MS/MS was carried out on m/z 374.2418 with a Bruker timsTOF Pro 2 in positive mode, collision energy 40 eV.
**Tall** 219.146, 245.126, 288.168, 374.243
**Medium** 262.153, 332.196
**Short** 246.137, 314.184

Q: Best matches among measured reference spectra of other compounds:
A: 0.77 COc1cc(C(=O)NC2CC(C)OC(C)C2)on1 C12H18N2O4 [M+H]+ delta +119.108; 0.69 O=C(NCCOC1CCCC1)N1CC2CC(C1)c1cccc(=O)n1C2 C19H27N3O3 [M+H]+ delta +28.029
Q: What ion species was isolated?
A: [M+Na]+
Q: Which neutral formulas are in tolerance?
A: C19H33N3O3 (+1.1 ppm), C17H38NO4P (-3.6 ppm), C19H36ClF2N (+6.1 ppm); 16 CHNOPSFCl formulas within 10 ppm
Q: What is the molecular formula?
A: C19H33N3O3
Q: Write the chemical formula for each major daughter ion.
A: 314.184 C16H25N3NaO2+, 288.168 C14H23N3NaO2+, 262.153 C12H21N3NaO2+, 245.126 C12H18N2NaO2+, 219.146 C11H20N2NaO+
Q: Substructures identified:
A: amide, urea, piperidine
Q: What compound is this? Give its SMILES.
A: CC(C)OC1(C)CC1NC(=O)NC1CCC(C(=O)N2CCCCC2)C1
